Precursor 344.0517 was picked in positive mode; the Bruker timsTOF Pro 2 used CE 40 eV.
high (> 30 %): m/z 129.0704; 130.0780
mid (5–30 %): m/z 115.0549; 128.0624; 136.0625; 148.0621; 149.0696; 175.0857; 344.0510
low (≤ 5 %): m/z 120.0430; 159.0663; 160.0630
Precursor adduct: [M+H]+
What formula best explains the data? C15H14BrN5
Annotated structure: Brc1ccccc1C1CCCN1c1ncnc2[nH]ncc12
